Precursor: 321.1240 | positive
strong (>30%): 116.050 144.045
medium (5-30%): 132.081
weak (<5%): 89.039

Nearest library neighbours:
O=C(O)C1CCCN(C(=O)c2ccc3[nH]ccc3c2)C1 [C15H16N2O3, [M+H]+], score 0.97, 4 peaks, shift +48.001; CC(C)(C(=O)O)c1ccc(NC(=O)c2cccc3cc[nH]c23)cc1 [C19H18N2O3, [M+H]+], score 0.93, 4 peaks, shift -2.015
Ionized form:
[M+H]+
Which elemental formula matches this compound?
C19H16N2O3
Structural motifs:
carboxylic acid; amide; benzene ring; indole
Report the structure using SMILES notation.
O=C(O)C1Cc2ccccc2CN1C(=O)c1cccc2cc[nH]c12
Instrument:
Bruker timsTOF Pro 2
Collision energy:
40 eV
CCS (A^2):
169.9
